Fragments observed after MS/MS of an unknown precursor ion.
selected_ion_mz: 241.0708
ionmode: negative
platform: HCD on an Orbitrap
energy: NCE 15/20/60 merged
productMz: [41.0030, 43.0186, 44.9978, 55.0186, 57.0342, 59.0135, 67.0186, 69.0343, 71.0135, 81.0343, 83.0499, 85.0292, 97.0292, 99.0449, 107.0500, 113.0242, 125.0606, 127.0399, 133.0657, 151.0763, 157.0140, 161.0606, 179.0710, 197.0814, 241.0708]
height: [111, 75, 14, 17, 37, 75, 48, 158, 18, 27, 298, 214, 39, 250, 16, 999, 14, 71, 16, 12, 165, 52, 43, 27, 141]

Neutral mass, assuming [M-H]-: 241.0708 + 1.0073 = 242.0781 Da.
8 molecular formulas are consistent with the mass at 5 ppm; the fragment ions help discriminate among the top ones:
C6H15ClN4O4 -0.4 ppm, 46%
C12H15FO2S +1.6 ppm, 53%
C9H16F2O3S -3.1 ppm, 97%
C11H14O6 -4.0 ppm, 100%
C7H10F4N4O -4.1 ppm, 35%
Result: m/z 161.0606 explained (C10H9O2-, C11H14O6); not explained (C9H16F2O3S).
Result: C11H14O6 explains the most MS/MS signal at -4.0 ppm, RDBE 5.
What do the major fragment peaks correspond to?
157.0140 C6H5O5-, loss of C5H8O
113.0242 C5H5O3-, loss of C6H8O3
99.0449 C5H7O2-, loss of C6H6O4
85.0292 C4H5O2-, loss of C7H8O4
83.0499 C5H7O-, loss of C6H6O5
These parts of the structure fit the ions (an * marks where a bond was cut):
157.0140 *OC1=C(C(*)O)C(=O)OC1(C)O
113.0242 *C1=C(*)C(C)(O)OC1=O
99.0449 *OC(C=CC)C(*)O
83.0499 *C(O)C(*)C=CC
This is Massarilactone D (C11H14O6): CC=CC1OC2=C(C(=O)OC2(C)O)C(O)C1O
Predicted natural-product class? Polyketides; Cyclic polyketides
Source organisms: Carpobrotus edulis
